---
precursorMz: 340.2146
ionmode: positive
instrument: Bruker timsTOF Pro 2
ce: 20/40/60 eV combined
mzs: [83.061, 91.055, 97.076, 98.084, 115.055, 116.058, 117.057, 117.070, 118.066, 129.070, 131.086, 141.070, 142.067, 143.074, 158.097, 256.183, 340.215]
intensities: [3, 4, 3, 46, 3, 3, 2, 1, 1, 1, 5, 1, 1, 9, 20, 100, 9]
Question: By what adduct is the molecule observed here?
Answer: [M+H]+
Question: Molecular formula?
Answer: C19H25N5O
Question: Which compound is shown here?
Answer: 2-methyl-2-(2-{[4-methyl-3-(3-methyl-1,2,4-oxadiazol-5-yl)piperazin-1-yl]methyl}phenyl)propanenitrile
Question: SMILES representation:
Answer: Cc1noc(C2CN(Cc3ccccc3C(C)(C)C#N)CCN2C)n1
